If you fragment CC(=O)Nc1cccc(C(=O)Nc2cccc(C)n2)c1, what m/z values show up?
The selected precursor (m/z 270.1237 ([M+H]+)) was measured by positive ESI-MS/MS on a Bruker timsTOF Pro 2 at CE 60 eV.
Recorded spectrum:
30-100%: 92.0500 [C6H6N+]
5-30%: 134.0606 [C8H8NO+]; 79.0548 [C6H7+]; 106.0656 [C7H8N+]; 77.0392 [C6H5+]; 102.0345 [C7H4N+]; 93.0340
0-5%: 162.0553 [C9H8NO2+]
Ion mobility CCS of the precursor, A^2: 163.5
